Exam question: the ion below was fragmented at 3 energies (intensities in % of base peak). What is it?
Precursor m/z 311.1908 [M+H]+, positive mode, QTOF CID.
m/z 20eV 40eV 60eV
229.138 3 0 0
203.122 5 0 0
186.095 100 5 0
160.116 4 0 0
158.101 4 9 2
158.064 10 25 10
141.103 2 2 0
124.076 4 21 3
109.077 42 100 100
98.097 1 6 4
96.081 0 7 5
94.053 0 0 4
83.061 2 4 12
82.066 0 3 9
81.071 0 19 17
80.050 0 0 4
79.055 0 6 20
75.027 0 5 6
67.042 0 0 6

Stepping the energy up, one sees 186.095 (C9H16NOS+) lose its lead to 109.077 (C6H9N2+).
- Molecular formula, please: C15H26N4OS
- Annotation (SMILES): CCSC1CCCCN(C(=O)NC(C)c2cnn(C)c2)C1
